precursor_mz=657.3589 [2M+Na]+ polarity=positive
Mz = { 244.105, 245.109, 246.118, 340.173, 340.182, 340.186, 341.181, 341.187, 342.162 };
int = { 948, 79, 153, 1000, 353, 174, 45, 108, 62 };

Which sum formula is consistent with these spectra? C16H23N5O2
Hydrogen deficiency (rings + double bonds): 8
Instrument: Bruker timsTOF Pro 2
Which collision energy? 60 eV
CCS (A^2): 246.0
